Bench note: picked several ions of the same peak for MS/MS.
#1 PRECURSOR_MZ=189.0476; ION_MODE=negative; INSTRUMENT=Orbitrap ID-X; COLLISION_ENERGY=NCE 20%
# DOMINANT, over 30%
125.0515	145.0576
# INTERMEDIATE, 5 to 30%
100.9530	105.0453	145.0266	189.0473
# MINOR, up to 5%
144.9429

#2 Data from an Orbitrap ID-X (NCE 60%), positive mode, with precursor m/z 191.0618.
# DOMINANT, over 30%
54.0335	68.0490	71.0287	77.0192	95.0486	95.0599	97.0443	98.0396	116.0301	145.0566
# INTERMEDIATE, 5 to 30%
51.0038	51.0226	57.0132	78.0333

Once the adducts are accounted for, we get 190.0549 from 189.0476 as [M-H]-; 190.0545 from 191.0618 as [M+H]+.
Q: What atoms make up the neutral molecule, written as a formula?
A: C7H8F2N2O2
Q: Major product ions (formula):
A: from the [M+H]+ precursor, 145.0566 C6H7F2N2+; 116.0301 C5H4F2N+; 98.0396 C5H5FN+; 95.0599 C5H7N2+; 51.0038 CHF2+
Q: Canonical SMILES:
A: Cc1cc(C(F)F)nn1CC(=O)O
